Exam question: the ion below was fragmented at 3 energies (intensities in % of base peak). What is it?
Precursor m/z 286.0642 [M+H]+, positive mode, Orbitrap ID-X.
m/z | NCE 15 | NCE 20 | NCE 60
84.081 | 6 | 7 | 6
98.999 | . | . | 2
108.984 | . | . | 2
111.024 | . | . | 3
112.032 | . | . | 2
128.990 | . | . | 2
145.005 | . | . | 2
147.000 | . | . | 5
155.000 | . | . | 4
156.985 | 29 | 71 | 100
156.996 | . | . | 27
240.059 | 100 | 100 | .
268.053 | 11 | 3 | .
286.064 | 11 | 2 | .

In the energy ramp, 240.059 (C12H12ClFNO+) starts as the base peak and 156.985 (C7H3ClFO+) ends as it.
formula	C13H13ClFNO3
smiles	O=C(NC1(C(=O)O)CCCC1)c1cccc(F)c1Cl
